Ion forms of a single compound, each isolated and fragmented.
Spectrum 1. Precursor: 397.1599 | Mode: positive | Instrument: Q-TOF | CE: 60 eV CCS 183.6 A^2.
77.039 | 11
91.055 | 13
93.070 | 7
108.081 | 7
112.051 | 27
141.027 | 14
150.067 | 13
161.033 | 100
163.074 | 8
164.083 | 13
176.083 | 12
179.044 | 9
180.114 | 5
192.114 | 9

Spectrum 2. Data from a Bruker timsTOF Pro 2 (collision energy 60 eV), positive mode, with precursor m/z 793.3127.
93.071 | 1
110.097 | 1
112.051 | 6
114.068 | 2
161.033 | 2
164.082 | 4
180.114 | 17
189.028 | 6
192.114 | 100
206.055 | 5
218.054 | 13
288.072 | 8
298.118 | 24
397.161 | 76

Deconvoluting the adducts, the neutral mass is 396.1526 from 397.1599 as [M+H]+; 396.1527 from 793.3127 as [2M+H]+.
1. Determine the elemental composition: C17H19F3N6O2
2. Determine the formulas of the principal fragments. from the [M+H]+ precursor, 161.033 C6H4F3N2+; 108.081 C7H10N+
3. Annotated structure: Cc1cc(C(F)(F)F)nc(C(=O)N2CCC(C3CC3)C2c2n[nH]c(=O)n2C)n1
